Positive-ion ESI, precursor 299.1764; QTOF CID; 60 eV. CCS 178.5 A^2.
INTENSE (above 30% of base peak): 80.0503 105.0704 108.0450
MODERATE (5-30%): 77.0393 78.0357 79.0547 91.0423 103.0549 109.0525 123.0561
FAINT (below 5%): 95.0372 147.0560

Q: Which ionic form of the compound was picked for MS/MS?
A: [M+H]+
Q: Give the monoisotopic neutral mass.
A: 298.1681
Q: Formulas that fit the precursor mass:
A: C15H23FN2O3 (-0.5 ppm), C16H27O3P (-2.2 ppm), C18H22N2O2 (+3.3 ppm), C13H20F2N6 (-8.8 ppm); 23 CHNOPSFCl formulas within 10 ppm
Q: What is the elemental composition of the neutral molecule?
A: C18H22N2O2
Q: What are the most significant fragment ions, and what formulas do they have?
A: 109.0525 C6H7NO+; 108.0450 C6H6NO+; 105.0704 C8H9+; 80.0503 C5H6N+; 77.0393 C6H5+
Q: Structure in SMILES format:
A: Cc1ccc(CC(=O)NCc2ccc(OC(C)C)nc2)cc1
